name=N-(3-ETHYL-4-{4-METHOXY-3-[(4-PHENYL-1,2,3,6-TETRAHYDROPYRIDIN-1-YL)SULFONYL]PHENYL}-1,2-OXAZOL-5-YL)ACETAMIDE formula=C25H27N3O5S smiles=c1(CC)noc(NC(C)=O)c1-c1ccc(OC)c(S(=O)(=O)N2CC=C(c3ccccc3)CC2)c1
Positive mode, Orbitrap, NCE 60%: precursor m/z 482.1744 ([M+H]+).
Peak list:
[79.0540,5%] "C6H7+"|[116.0493,17%]
[128.0619,24%] "C10H8+"|[134.0599,22%]
[143.0854,13%] "C11H11+"|[144.0443,25%]
[144.0806,6%] "C10H10N+"|[145.0283,28%]
[162.0549,100%]|[172.0393,58%]
[172.0756,9%] "C11H10NO+"|[200.0706,23%] "C12H10NO2+"
